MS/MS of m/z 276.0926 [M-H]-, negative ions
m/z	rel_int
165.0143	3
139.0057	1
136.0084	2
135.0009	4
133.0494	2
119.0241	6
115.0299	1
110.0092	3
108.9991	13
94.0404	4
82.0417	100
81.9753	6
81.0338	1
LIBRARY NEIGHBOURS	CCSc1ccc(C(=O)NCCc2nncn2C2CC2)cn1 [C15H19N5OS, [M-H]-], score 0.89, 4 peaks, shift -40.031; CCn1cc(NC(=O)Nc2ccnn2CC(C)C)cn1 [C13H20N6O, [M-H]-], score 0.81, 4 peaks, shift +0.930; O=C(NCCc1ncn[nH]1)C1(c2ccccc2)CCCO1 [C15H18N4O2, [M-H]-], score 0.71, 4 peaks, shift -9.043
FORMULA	C12H15N5OS
SMILES	CCSc1ccc(C(=O)NCCc2nnc[nH]2)cn1
INSTRUMENT	Bruker timsTOF Pro 2
COLLISION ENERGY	60 eV
CCS	170.3
